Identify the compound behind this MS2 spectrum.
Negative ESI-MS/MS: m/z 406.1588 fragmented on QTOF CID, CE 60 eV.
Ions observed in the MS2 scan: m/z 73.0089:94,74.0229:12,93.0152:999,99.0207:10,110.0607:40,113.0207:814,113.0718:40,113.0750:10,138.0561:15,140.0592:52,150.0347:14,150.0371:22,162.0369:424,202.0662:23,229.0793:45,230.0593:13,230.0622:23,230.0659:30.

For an [M-H]- ion, the uncharged species has mass 406.1588 + 1.0073 = 407.1661 Da.
Mass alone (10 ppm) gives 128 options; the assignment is C20H23F2N3O4, error +1.0 ppm, RDBE 10.
So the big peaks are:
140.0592 C6H8N2O2-, loss of C14H14F2NO2
113.0718 C5H9N2O-, loss of C15H13F2NO3
113.0207 C6H3F2-, loss of C14H19N3O4
110.0607 C6H8NO-, loss of C14H14F2N2O3
73.0089 C6H-, loss of C14H21F2N3O4
Annotation: CC(C)N1C(=O)CC(NC(=O)C2CCN(C(=O)c3ccc(F)cc3F)CC2)C1=O, C20H23F2N3O4
